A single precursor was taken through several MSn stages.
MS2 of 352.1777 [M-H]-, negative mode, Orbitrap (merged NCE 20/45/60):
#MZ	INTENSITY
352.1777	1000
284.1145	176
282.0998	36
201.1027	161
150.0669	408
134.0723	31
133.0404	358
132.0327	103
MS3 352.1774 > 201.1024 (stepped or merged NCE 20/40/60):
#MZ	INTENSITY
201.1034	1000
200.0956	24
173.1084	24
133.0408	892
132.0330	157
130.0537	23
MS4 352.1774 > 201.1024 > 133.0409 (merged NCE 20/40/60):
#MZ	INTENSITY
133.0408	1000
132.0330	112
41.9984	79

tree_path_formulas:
C19H22N5O2- -(C7H9N3O)-> C12H13N2O- -(C5H8)-> C7H5N2O-
1. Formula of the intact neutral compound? C19H23N5O2
2. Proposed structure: CC(C)c1cc(NC(=O)c2ccc3c(c2)[nH]c(=O)n3C2CCCC2)n[nH]1
